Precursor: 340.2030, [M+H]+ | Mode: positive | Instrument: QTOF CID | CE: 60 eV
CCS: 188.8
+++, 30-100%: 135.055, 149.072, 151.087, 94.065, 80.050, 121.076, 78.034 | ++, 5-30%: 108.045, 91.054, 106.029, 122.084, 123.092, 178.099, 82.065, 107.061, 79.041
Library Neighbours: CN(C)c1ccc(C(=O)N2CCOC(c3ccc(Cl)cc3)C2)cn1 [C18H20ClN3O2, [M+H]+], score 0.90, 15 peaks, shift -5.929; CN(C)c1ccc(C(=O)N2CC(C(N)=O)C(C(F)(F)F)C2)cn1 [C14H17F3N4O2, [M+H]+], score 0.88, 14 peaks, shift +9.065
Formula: C20H25N3O2
Smiles: CN(C)c1ccc(C(=O)N2CCC(c3ccccc3)C(CO)C2)cn1
